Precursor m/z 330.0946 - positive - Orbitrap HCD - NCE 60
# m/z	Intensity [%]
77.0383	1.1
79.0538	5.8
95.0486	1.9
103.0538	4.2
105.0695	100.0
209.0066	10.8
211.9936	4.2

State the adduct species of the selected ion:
[M+H]+
Enter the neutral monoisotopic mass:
329.0886
Which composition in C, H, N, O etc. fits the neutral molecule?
C18H16FNO2S
Give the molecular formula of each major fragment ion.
209.0066 C10H6FO2S+, 105.0695 C8H9+, 79.0538 C6H7+
Which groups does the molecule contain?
amide, methoxy, benzene ring, thiophene, aryl fluoride
Structure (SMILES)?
COc1c(C(=O)NCc2ccccc2C)sc2cccc(F)c12
